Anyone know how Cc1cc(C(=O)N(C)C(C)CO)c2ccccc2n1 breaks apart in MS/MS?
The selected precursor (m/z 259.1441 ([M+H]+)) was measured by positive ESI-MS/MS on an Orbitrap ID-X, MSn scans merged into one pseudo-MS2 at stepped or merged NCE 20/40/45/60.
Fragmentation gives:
Mz=75.0229 relInt=3
Mz=77.0385 relInt=3
Mz=95.0490 relInt=16
Mz=103.0541 relInt=7
Mz=115.0541 relInt=9
Mz=128.0494 relInt=7
Mz=142.0650 relInt=3
Mz=143.0728 relInt=23
Mz=144.0806 relInt=60
Mz=146.0599 relInt=3
Mz=158.0837 relInt=4
Mz=160.0755 relInt=23
Mz=172.0757 relInt=3
Mz=173.1073 relInt=16
Mz=201.1021 relInt=62
Mz=259.1439 relInt=100
